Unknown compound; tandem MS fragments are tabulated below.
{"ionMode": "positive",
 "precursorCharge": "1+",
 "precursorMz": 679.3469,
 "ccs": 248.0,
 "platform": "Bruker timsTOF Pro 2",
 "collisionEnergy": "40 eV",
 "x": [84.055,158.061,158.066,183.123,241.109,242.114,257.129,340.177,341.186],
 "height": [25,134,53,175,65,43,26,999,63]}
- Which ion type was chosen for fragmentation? [2M+H]+
- Give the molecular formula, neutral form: C18H21N5O2
- SMILES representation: COC1CC(c2nncn2C)N(C(=O)c2cc3ccc(C)cc3[nH]2)C1
